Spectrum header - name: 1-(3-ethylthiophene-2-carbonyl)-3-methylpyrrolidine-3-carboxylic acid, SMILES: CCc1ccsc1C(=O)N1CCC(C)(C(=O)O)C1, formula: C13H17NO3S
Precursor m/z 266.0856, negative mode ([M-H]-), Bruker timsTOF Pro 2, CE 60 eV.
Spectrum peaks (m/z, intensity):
intense, over 30%:
82.9952; 96.0029
moderate, 5 to 30%:
69.9874; 85.0108; 111.0265
faint, up to 5%:
110.0199
